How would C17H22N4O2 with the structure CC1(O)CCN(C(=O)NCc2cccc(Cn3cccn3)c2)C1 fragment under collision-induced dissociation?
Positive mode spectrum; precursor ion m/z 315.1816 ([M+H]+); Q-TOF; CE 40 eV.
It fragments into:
BEGIN PEAKS
82.0653	0.24
84.0808	1.00
100.0760	0.46
102.0918	0.13
103.0538	0.02
105.0703	0.09
121.0657	0.02
128.0710	0.10
144.0816	0.03
146.0607	0.15
156.0681	0.03
171.0923	0.16
END PEAKS
